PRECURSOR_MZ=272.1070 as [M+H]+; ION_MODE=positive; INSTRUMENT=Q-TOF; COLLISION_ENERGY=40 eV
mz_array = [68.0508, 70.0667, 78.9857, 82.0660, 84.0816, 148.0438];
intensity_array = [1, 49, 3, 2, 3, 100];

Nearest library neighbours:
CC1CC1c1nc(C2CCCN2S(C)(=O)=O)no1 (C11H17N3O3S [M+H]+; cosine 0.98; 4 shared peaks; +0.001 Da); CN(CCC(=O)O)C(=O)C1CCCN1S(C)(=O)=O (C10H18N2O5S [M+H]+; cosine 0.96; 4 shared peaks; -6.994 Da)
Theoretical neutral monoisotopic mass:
271.0991
Formula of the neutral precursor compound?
C11H17N3O3S
Which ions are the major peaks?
148.0438 C5H10NO2S+, 78.9857 CH3O2S+, 70.0667 C4H8N+
Please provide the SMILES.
O=S(C)(=O)N1CCCC1c1noc(C2CCC2)n1
